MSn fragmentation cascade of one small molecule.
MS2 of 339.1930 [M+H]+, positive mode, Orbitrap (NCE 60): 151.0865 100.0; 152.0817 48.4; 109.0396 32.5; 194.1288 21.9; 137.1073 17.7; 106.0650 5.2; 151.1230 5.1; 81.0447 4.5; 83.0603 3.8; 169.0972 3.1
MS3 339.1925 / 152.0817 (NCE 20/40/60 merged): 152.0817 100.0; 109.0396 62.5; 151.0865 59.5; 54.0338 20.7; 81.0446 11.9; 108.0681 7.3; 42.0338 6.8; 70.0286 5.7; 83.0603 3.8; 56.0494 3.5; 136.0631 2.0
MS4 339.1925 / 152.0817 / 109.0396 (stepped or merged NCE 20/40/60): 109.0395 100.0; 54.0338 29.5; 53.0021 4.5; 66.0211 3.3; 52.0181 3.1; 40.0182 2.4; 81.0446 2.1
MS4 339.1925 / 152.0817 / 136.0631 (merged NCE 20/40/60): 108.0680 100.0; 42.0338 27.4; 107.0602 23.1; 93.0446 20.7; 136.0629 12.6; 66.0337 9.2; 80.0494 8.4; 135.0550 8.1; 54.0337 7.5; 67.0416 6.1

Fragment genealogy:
C18H23N6O+, minus C11H13N3 gives C7H10N3O+, minus C2H5N gives C5H5N2O+
C18H23N6O+, minus C11H13N3 gives C7H10N3O+, minus H2N gives C7H8N2O+
Which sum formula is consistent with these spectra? C18H22N6O
Structure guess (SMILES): c1ccc(-c2cn(CCNC(=O)c3cc(C(C)C)nn3C)nn2)cc1
